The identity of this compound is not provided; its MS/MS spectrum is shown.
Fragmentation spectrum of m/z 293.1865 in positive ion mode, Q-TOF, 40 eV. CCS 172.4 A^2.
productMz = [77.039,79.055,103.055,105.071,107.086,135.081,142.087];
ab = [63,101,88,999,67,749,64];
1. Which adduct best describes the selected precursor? [M+H]+
2. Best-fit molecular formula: C16H24N2O3
3. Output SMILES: COc1cc(C)ccc1CNC(=O)C1(CN)CCOCC1
